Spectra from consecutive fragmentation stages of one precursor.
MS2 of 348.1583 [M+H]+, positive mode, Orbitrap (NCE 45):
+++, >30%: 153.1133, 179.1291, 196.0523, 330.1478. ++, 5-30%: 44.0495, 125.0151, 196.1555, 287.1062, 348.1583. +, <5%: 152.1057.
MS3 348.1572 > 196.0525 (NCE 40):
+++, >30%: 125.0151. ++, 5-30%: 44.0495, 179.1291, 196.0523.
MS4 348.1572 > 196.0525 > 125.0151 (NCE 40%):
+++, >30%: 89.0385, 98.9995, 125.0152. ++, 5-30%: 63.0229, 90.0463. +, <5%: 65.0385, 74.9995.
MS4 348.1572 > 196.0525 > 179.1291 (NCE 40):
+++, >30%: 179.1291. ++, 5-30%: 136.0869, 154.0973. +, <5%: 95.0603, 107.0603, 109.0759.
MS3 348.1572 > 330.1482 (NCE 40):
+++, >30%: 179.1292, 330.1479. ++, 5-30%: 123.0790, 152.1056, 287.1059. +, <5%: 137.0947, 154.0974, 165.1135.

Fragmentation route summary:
C17H23ClN5O+ -(C7H12N4)-> C10H11ClNO+ -(C3H5NO)-> C7H6Cl+
C17H23ClN5O+ -(H2O)-> C17H21ClN5+
1. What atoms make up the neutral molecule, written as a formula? C17H22ClN5O
2. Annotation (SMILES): Cc1cc(N(C)C)nc(NCCNC(=O)Cc2ccc(Cl)cc2)n1
